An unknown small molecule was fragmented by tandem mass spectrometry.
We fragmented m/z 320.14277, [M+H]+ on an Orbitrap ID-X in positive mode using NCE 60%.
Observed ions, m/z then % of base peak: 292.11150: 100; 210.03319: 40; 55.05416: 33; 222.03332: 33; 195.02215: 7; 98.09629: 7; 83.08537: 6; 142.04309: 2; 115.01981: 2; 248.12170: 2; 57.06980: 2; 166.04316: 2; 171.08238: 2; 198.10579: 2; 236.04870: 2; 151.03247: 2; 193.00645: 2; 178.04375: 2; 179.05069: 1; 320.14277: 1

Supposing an [M+H]+ ion, M works out to 320.14277 - 1.0073 = 319.1355 Da.
Accurate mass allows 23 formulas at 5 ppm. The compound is C16H21N3O2S (+0.1 ppm, 8 rings plus double bonds).
Main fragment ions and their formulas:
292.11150 C14H18N3O2S+, loss of ethylene (C2H4)
222.03332 C9H8N3O2S+, loss of C7H14
195.02215 C8H7N2O2S+, loss of C8H15N
98.09629 C6H12N+, loss of C10H10N2O2S
83.08537 C6H11+, loss of C10H11N3O2S
55.05416 C4H7+, loss of C12H15N3O2S
Fragmentation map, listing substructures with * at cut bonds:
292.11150 *OC(=O)c1sc2ncnc(N3CCCC(C)C3)c2c1C
195.02215 *OC(=O)c1sc2ncnc(*)c2c1C
98.09629 *N1CCCC(C)C1
83.08537 *CCCC(C)C*
Everything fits c12c(N3CCCC(C)C3)ncnc1sc(C(=O)OCC)c2C, a C16H21N3O2S molecule.
